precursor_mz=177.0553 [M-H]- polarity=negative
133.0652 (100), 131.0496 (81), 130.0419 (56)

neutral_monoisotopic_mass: 178.0630. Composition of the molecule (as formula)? C10H10O3. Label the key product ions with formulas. 133.0652 C9H9O-; 131.0496 C9H7O-; 130.0419 C9H6O-. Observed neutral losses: CO2 (carbon dioxide) to 133.0652, CH2O2 (formic acid (or H2O + CO)) to 131.0496. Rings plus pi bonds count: 6. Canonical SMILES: c1ccc(C)c2c1OC(C(=O)O)C2. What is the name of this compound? 4-Methyl-2,3-dihydrobenzofuran-2-carboxylic acid. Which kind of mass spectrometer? Orbitrap ID-X. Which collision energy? NCE 60.
